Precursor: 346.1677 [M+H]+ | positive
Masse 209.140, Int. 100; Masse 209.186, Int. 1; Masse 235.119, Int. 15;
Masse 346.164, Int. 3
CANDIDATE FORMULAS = C9H22ClF2N9O (+0.1 ppm), C17H20FN5O2 (+0.9 ppm), C11H26Cl2FN7 (-1.9 ppm); 23 CHNOPSFCl formulas within 5 ppm
FORMULA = C17H20FN5O2
RDBE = 10
SMILES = Cc1cc(N2CCOCC2)nc(CNC(=O)Nc2ccccc2F)n1
INSTRUMENT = Orbitrap ID-X
COLLISION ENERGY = NCE 30
